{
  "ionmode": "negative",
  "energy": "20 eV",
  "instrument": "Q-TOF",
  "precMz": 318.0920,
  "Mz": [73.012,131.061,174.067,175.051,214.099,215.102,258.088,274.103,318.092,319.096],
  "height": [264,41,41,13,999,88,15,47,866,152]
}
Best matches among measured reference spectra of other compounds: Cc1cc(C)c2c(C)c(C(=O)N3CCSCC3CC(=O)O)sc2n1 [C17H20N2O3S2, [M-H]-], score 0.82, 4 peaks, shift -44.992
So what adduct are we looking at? [M-H]-
Calculate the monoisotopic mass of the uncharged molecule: 319.0991
Candidate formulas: C15H17N3O3S (+0.7 ppm), C12H18FN3O4S (-2.9 ppm), C12H15F2N3O5 (+4.1 ppm); 60 CHNOPSFCl formulas within 10 ppm
Identify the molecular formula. C15H17N3O3S
Exercise: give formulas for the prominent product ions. 274.103 C14H16N3OS-, 214.099 C12H12N3O-, 174.067 C9H8N3O-, 131.061 C8H7N2-, 73.012 C3H5S-
Compute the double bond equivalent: 9
Structure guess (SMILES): Cc1cccc2nc(C(=O)N3CCSCC3CC(=O)O)cn12
